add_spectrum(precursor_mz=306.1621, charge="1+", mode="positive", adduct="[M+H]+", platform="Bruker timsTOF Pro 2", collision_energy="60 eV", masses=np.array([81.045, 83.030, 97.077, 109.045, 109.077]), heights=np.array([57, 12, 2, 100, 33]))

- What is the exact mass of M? 305.1540
- Assign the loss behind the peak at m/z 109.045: C9H15N3O2
- What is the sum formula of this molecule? C16H20FN3O2
- Ring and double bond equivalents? 8
- Structural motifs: carboxylic acid; tertiary amine; benzene ring; imidazole; aryl fluoride
- In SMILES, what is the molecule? CCn1ccnc1CN(CCC(=O)O)Cc1ccc(F)cc1
